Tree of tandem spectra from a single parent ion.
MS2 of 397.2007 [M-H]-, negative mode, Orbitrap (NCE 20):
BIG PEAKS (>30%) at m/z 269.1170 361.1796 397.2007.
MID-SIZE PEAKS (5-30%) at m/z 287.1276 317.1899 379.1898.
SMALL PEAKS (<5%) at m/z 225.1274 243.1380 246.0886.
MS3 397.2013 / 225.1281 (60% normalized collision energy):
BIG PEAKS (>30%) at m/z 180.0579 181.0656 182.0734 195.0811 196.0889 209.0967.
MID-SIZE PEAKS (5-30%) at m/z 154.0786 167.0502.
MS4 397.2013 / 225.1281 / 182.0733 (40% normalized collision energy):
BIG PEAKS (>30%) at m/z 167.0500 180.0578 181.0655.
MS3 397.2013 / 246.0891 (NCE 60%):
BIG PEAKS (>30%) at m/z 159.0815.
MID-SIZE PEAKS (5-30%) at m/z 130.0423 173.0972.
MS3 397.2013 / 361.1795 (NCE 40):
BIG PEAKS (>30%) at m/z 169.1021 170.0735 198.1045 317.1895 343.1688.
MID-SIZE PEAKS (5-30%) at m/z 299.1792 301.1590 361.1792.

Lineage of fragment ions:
C24H29O5-, minus C8H12O4 gives C16H17O-, minus C3H7 gives C13H10O-
C24H29O5-, minus C10H15O gives C14H14O4-
C24H29O5-, minus H4O2 gives C24H25O3-
Write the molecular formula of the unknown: C24H30O5
Give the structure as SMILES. CC#CCC(C)C(O)C=CC1C(O)CC2Oc3c(CCCC(=O)O)cccc3C21
What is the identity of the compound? beraprost
